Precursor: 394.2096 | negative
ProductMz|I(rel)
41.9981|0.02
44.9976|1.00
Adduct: [M+HCOO]-
Candidate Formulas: C17H27N5O3 (0.0 ppm), C12H28ClN9O (+2.5 ppm), C11H28N9O2P (+3.0 ppm), C14H28FN5O4 (-3.3 ppm), C12H27F4N5O2 (+3.7 ppm); 9 CHNOPSFCl formulas within 5 ppm
Formula: C17H27N5O3
Smiles: C1CCCN(C(=O)N2CCN(C(=O)NCc3cnc(CC)o3)CC2)C1
Name: N-[(2-ethyl-1,3-oxazol-5-yl)methyl]-4-(piperidine-1-carbonyl)piperazine-1-carboxamide
Instrument: Orbitrap ID-X
Collision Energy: NCE 60
